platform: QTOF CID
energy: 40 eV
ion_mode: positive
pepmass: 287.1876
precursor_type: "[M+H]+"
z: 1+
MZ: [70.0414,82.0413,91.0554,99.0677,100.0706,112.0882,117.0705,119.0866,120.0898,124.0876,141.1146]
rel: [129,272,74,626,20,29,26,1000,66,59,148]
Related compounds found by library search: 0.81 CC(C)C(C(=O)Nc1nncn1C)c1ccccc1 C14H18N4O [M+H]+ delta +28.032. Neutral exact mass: 286.1794. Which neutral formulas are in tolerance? C14H27N2O2P (-2.4 ppm), C16H22N4O (+3.4 ppm), C10H24F2N4O3 (-4.6 ppm), C15H26O5 (+8.0 ppm), C13H26N4OS (-8.4 ppm); 11 CHNOPSFCl formulas within 10 ppm. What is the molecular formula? C16H22N4O. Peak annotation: 141.1146 C6H13N4+; 124.0876 C6H10N3+; 119.0866 C9H11+; 99.0677 C3H7N4+; 91.0554 C7H7+; 82.0413 C3H4N3+; 70.0414 C2H4N3+. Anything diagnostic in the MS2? 91.0554 = benzyl/tropylium. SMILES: Cc1ccc(C)c(CC(=O)NCc2nncn2C(C)C)c1.
